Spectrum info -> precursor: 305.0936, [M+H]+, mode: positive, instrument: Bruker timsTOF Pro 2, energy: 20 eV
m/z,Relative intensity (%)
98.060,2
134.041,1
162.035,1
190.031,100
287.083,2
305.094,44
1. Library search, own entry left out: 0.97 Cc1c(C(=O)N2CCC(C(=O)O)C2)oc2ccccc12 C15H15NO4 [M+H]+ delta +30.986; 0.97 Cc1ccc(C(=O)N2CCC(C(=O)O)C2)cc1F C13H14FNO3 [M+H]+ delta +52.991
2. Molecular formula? C15H13FN2O4
3. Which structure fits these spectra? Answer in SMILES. O=C(O)C1CCN(C(=O)c2ncoc2-c2ccccc2F)C1
